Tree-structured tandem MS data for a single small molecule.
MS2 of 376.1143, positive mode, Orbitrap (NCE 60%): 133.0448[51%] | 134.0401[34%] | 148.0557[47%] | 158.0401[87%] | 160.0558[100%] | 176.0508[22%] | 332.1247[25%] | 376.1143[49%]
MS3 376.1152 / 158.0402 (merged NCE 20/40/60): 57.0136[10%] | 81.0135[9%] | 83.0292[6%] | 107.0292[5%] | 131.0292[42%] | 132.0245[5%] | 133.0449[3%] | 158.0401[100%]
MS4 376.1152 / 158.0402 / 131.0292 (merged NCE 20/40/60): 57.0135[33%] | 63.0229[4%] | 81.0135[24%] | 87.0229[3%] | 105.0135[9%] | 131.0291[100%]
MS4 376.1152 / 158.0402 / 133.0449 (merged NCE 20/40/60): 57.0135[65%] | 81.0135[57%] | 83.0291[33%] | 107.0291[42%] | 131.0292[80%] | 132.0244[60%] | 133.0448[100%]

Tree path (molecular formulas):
C23H16F2NO2+, minus C13H11FO2 gives C10H5FN+, minus CHN gives C9H4F+
What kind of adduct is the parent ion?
[M+H]+
Formula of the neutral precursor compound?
C23H15F2NO2
What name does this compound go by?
Brequinar
Q: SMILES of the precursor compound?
Cc1c(-c2ccc(-c3ccccc3F)cc2)nc2ccc(F)cc2c1C(=O)O
